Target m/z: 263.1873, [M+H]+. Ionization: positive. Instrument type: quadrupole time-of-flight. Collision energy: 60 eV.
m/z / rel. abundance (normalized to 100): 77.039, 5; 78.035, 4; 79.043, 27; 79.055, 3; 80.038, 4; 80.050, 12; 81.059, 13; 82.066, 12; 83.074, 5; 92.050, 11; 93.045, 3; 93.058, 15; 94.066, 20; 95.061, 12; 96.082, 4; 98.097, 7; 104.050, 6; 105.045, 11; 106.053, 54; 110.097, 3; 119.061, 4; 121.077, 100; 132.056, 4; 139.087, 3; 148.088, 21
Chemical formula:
C14H22N4O
What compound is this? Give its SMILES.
CN(C)c1ccnc(C(=O)NC2CCNC2(C)C)c1
